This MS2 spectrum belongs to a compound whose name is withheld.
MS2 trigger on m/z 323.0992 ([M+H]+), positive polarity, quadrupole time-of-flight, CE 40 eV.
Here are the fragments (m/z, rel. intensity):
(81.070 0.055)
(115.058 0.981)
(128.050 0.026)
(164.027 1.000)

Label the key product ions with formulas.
164.027 C9H7ClN+, 115.058 C6H11S+, 81.070 C6H9+
Annotation, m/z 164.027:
C9H7ClN+
Molecular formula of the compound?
C16H19ClN2OS
RDB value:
8
Key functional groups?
amide, thioether, benzene ring, indole, aryl chloride
Write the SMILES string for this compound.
O=C(Cc1c[nH]c2ccc(Cl)cc12)NCC1CCSCC1
